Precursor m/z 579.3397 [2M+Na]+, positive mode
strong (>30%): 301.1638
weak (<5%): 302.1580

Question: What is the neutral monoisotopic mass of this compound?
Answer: 278.1743
Question: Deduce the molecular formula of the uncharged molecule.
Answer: C14H22N4O2
Question: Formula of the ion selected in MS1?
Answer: C28H44N8NaO4+
Question: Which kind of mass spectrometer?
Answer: Bruker timsTOF Pro 2
Question: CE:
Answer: 40 eV
Question: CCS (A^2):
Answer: 250.3
